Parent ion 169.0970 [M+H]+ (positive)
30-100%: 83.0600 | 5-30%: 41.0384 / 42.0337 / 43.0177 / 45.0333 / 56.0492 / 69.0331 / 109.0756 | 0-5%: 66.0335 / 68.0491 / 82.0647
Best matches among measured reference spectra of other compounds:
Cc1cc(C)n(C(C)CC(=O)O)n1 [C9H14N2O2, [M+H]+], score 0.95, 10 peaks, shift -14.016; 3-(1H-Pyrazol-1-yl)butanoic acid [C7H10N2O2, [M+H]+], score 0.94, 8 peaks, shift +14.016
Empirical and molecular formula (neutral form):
C8H12N2O2
Exercise: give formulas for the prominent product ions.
83.0600 C4H7N2+, 69.0331 C4H5O+, 43.0177 C2H3O+
Top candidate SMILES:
Cc1ccn(C(C)CC(=O)O)n1
Instrument:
Orbitrap ID-X
Energy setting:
NCE 60%
